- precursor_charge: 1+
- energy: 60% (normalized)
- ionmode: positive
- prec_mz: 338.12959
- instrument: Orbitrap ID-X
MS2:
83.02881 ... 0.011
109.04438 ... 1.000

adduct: [M+H]+
formula: C19H16FN3O2
fragments: 109.04438 C7H6F+
groups: amide, benzene ring, aryl fluoride
smiles: CN(C(=O)c1ccc(=O)n(Cc2ccc(F)cc2)n1)c1ccccc1
